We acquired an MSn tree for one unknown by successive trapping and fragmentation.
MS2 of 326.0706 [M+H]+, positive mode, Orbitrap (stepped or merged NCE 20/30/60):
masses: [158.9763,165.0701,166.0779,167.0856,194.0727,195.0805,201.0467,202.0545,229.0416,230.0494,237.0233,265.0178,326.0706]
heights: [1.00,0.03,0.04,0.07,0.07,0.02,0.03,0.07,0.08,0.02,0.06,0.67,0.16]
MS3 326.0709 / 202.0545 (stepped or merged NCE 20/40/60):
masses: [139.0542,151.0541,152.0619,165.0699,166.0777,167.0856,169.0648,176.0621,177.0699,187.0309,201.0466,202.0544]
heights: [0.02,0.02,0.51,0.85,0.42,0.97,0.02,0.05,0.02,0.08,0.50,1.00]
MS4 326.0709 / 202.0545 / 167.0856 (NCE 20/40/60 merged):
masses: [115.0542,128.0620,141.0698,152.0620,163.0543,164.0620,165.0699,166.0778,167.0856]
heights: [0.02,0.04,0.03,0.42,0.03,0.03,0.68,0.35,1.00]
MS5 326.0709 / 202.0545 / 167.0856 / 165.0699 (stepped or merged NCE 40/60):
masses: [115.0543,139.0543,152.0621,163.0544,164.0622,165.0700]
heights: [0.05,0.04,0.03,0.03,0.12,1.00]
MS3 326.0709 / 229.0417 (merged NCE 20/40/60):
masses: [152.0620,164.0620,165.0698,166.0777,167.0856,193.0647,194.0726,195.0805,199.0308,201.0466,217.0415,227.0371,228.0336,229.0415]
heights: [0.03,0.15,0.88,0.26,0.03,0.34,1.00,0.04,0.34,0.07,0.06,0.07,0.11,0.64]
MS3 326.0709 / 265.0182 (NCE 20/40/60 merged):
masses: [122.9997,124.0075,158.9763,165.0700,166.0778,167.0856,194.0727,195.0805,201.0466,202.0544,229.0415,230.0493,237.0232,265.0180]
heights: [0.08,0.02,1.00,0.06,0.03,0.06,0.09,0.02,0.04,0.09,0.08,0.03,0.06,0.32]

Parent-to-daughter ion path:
C16H18Cl2NO2+, minus C3H7ClNO2 gives C13H11Cl+, minus Cl gives C13H11+, minus H2 gives C13H9+
C16H18Cl2NO2+, minus C2H8ClNO gives C14H10ClO+
C16H18Cl2NO2+, minus C2H7NO gives C14H11Cl2O+
1. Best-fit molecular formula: C16H17Cl2NO2
2. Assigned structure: OCCNCc1cccc(OCc2ccc(Cl)cc2Cl)c1
3. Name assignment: 2-({3-[(2,4-dichlorobenzyl)oxy]benzyl}amino)ethanol
